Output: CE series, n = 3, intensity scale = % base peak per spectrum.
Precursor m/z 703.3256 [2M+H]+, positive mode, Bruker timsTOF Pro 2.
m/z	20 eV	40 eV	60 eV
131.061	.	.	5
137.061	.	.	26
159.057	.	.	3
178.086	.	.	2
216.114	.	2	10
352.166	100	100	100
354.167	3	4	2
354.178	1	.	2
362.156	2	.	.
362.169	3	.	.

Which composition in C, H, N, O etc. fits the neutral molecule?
C20H21N3O3
Which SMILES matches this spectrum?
COc1cc(CN(C(=O)Cc2c[nH]c3ncccc23)C2CC2)ccc1O
